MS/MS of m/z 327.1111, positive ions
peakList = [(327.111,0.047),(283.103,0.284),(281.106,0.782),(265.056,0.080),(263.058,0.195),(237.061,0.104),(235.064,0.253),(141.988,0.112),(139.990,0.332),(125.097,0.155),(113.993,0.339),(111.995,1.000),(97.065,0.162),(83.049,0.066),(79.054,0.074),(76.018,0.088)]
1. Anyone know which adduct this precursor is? [M+H]+
2. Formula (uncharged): C15H19ClN2O4
3. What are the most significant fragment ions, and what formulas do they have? 281.106 C14H18ClN2O2+, 263.058 C13H12ClN2O2+, 235.064 C12H12ClN2O+, 139.990 C6H3ClNO+, 111.995 C5H3ClN+
4. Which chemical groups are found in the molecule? carboxylic acid; amide; pyridine; aryl chloride
5. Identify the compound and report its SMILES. CCOC1CC(NC(=O)c2ccc(Cl)cn2)(C(=O)O)C1(C)C
6. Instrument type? Bruker timsTOF Pro 2
7. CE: 20/40/60 eV combined
8. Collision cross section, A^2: 171.9
